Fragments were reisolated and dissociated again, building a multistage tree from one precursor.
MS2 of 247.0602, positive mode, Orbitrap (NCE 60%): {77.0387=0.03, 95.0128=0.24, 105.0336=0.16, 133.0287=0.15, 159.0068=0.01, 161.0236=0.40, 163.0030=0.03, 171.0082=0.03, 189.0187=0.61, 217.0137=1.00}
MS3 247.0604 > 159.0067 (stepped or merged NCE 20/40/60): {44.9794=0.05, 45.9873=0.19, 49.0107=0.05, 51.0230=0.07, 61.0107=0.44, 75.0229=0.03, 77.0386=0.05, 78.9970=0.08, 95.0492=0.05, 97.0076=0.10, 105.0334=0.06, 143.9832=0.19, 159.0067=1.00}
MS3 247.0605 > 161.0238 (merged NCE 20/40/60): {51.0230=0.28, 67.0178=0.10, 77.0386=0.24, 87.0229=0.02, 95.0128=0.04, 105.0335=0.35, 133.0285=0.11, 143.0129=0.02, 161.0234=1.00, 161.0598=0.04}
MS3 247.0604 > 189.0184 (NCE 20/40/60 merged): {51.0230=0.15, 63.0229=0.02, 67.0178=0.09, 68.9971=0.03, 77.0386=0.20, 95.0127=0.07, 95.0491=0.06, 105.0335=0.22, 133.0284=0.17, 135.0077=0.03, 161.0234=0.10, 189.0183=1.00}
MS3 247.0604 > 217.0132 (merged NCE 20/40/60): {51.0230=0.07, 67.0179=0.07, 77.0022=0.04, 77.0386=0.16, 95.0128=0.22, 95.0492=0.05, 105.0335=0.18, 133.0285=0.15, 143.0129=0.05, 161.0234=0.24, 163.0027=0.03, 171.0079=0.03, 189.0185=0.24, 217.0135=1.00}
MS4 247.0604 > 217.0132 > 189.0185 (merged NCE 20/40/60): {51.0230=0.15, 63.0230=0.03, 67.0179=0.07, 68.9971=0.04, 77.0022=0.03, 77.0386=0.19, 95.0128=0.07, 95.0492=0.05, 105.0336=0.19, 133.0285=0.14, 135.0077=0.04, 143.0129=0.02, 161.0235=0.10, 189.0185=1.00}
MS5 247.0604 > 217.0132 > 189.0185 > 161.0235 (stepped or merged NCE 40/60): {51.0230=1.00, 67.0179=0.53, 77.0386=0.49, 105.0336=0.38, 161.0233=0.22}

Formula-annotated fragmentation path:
C13H11O5+ -(C3H6O)-> C10H5O4+
C13H11O5+ -(C2H6)-> C11H5O5+ -(CO)-> C10H5O4+ -(CO)-> C9H5O3+
1. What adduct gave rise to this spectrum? [M+H]+
2. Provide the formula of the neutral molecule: C13H10O5
3. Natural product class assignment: Shikimates and Phenylpropanoids; Coumarins
4. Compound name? Isopimpinellin
5. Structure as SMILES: COc1c2ccoc2c(OC)c2oc(=O)ccc12
6. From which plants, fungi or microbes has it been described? Apium graveolens, Toddalia asiatica, Ruta graveolens and others
